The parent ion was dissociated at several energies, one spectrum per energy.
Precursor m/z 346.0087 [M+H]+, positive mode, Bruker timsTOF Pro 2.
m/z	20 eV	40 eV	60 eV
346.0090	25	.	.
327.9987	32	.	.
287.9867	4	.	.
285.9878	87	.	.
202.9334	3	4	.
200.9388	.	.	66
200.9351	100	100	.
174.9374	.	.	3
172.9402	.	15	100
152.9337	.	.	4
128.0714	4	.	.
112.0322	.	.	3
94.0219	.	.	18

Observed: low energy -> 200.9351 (C7H3BrFO+) base peak; high energy -> 172.9402 (C6H3BrF+) base peak.
1. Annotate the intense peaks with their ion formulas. 327.9987 C13H12BrFNO3+; 285.9878 C11H10BrFNO2+; 200.9351 C7H3BrFO+; 172.9402 C6H3BrF+; 94.0219 C6H3F+
2. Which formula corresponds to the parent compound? C13H13BrFNO4
3. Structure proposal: O=C(O)CC1CN(C(=O)c2cc(F)ccc2Br)CCO1
4. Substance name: 2-[4-(2-bromo-5-fluorobenzoyl)morpholin-2-yl]acetic acid
